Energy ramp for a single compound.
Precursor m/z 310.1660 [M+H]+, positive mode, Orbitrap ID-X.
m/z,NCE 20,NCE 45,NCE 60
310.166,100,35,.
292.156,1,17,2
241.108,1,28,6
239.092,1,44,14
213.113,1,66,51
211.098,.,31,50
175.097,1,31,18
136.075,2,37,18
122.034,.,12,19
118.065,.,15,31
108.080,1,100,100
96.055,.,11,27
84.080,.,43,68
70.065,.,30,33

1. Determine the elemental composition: C17H19N5O
2. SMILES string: n12[nH]c(-c3cccc(C)c3)nc1nc(CN1CCCC1)cc2=O
3. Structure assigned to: 2-(3-METHYLPHENYL)-5-[(PYRROLIDIN-1-YL)METHYL]-4H,7H-[1,2,4]TRIAZOLO[1,5-A]PYRIMIDIN-7-ONE
